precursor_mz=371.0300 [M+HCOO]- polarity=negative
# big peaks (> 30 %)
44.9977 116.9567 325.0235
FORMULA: C14H15ClN2OS2
FRAGMENTS: 325.0235 C14H14ClN2OS2-; 116.9567 C4H2ClS-
SMILES: C(=O)(NC1CCN(Cc2ccsc2)C1)c1ccc(Cl)s1
INSTRUMENT: Orbitrap ID-X
COLLISION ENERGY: 20% (normalized)
